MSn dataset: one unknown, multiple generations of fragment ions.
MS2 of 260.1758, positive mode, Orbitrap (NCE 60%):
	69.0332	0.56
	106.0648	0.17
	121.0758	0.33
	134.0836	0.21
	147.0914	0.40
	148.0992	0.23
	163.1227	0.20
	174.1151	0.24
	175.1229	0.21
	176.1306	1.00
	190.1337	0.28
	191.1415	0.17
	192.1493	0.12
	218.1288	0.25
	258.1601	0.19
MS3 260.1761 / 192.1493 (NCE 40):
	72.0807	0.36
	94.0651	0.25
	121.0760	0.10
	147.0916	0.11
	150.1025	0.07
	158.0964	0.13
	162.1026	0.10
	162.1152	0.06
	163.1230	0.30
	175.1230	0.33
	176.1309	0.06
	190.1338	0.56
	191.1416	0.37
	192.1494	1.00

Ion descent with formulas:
C15H22N3O+, minus C4H4O gives C11H18N3+
Ion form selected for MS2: [M+H]+. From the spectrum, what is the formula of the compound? C15H21N3O. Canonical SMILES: Cc1cc(CNC(=O)C2CC2)cc(N2CCCC2)n1.
